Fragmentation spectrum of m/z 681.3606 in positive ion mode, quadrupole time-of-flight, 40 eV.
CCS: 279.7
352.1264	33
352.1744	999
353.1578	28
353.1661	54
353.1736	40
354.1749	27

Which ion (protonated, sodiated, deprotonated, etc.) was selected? [2M+Na]+. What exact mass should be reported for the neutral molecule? 329.1852. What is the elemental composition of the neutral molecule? C17H23N5O2. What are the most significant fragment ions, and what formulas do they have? 352.1744 C17H23N5NaO2+.
